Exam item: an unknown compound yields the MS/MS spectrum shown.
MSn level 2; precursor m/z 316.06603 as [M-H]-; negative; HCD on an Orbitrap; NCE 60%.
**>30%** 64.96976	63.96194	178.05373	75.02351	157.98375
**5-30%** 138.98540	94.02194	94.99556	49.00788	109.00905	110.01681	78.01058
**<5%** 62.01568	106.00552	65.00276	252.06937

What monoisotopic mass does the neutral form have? 317.0733. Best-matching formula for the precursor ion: C13H15FNO5S-. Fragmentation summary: 178.05373 C6H12NO3S-; 138.98540 C6H3O2S-; 75.02351 C6H3-; 64.96976 HO2S-; 63.96194 O2S-. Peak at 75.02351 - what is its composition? C6H3-. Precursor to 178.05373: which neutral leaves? C7H3FO2. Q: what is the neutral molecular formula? C13H16FNO5S. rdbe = 6. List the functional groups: carboxylic acid, methoxy, sulfonamide, benzene ring, piperidine, aryl fluoride. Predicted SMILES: COC1CCN(S(=O)(=O)c2ccc(C(=O)O)cc2F)CC1.
